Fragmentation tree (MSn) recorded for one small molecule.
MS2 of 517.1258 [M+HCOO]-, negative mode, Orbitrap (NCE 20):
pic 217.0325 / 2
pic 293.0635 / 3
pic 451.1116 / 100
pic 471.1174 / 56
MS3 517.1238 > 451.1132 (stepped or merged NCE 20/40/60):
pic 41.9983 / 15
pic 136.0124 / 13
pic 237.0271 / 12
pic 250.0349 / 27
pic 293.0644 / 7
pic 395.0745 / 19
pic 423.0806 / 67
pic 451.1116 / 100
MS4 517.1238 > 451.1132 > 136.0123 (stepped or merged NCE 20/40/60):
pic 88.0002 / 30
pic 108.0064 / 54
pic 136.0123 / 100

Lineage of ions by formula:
C23H17F4N6O4- -(CH3FO2)-> C22H14F3N6O2- -(C19H13N3O2)-> C3HF3N3-
{"formula": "C22H16F4N6O2", "smiles": "O=C(c1cc(Cc2n[nH]c(=O)c3ccccc23)ccc1F)N1CCn2nc(C(F)(F)F)nc2C1", "name": "Fluzoparib"}
